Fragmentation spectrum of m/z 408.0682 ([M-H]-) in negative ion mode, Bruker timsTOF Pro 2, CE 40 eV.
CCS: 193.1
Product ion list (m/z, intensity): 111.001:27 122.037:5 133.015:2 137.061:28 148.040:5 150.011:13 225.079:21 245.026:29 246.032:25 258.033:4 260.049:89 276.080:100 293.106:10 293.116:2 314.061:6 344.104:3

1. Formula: C19H20ClNO5S
2. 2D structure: COc1ccc(CNC(=O)C2(S(=O)(=O)c3ccc(Cl)cc3)CC2)cc1OC
3. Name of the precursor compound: 1-(4-chlorobenzenesulfonyl)-N-[(3,4-dimethoxyphenyl)methyl]cyclopropane-1-carboxamide
